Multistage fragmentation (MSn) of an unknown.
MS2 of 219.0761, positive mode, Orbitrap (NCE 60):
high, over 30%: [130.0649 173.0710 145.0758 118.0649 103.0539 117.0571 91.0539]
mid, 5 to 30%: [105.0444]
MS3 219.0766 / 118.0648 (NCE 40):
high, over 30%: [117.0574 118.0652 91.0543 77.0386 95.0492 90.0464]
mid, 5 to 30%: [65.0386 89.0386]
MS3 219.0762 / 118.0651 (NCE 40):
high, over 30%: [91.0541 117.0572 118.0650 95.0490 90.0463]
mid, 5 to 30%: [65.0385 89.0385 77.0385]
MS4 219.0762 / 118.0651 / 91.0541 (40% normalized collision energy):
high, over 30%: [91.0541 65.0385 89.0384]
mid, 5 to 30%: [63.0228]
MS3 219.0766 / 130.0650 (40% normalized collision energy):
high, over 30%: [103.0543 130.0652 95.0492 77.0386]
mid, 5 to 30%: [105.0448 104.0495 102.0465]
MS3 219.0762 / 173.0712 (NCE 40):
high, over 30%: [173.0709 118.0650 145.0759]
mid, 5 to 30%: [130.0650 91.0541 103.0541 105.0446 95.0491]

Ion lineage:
C11H11N2O3+, minus CH2O2 gives C10H9N2O+
What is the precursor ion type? [M+H]+. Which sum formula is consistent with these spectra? C11H10N2O3. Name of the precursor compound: 3-(5-methyl-2-oxo-2,3-dihydro-1H-imidazol-1-yl)benzoic acid. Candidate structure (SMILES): Cc1c[nH]c(=O)n1-c1cccc(C(=O)O)c1.
